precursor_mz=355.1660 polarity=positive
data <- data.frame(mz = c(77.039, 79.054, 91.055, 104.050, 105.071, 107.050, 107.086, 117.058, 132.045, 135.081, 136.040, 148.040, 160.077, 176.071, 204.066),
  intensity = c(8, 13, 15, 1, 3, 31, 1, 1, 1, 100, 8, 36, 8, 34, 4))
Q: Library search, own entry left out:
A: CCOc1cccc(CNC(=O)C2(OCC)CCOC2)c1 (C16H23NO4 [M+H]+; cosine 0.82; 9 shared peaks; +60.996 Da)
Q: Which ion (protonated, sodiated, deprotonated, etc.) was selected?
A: [M+H]+
Q: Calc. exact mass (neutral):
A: 354.1580
Q: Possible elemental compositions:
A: C20H22N2O4 (+2.2 ppm), C23H21F3 (-2.3 ppm), C17H29ClF2OS (-2.4 ppm), C16H28ClFO5 (-6.2 ppm); 63 CHNOPSFCl formulas within 10 ppm
Q: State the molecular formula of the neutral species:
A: C20H22N2O4
Q: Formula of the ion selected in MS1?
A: C20H23N2O4+
Q: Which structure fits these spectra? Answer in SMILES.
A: CCOc1cccc(CNC(=O)CCCn2c(=O)oc3ccccc32)c1
Q: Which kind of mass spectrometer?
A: Bruker timsTOF Pro 2
Q: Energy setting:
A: 40 eV
Q: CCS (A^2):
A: 192.5
